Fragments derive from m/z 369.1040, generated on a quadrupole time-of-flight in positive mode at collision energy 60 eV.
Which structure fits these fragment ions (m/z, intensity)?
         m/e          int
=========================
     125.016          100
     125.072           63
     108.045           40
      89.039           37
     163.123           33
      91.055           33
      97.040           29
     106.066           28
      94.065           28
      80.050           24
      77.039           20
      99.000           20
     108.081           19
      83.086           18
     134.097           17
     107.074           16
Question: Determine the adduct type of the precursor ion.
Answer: [M+H]+
Question: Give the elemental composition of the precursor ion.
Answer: C17H22ClN2O3S+
Question: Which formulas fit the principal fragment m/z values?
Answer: 163.123 C10H15N2+; 125.072 C6H9N2O+; 125.016 C7H6Cl+; 108.045 C6H6NO+; 106.066 C7H8N+; 97.040 C4H5N2O+; 91.055 C7H7+; 89.039 C7H5+
Question: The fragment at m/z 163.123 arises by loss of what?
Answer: C7H7ClO3S
Question: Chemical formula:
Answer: C17H21ClN2O3S
Question: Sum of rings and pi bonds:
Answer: 8
Question: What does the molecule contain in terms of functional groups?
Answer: aniline nitrogen, sulfonamide, benzene ring, aryl chloride
Question: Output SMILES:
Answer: Cc1ccc(Cl)cc1S(=O)(=O)Nc1onc(C2CCCCC2)c1C
